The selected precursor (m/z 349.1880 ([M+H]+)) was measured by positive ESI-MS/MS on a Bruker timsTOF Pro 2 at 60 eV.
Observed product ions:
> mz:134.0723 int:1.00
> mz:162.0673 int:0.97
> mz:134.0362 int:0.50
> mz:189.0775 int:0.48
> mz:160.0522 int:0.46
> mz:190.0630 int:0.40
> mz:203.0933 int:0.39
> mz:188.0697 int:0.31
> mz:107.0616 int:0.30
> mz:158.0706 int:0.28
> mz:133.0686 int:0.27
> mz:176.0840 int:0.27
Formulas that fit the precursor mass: C12H27F3N4O2S (+0.1 ppm), C17H24N4O4 (+2.8 ppm), C17H32O3S2 (+4.1 ppm), C13H26FN6O2P (-9.1 ppm); 39 CHNOPSFCl formulas within 10 ppm
Best-fit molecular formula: C17H24N4O4
Assigned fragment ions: 189.0775 C9H9N4O+, 162.0673 C8H8N3O+, 134.0723 C7H8N3+
Predicted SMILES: CCOC(=O)c1c(C)nn2c(=O)cc(CN3CCOCC3(C)C)[nH]c12
